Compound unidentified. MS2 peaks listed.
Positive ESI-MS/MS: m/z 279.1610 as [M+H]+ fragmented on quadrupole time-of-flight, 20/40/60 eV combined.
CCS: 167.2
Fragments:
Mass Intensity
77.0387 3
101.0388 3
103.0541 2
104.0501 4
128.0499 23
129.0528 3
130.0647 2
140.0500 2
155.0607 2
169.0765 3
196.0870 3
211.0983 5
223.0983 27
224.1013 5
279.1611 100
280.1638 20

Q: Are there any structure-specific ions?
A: 77.0387 = phenyl
Q: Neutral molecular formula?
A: C17H18N4
Q: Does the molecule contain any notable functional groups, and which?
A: aniline nitrogen; benzene ring; pyrrolidine; pyrazole; pyrimidine
Q: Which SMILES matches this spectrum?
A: CC1CCN(c2cc(-c3ccccc3)nc3ccnn23)C1
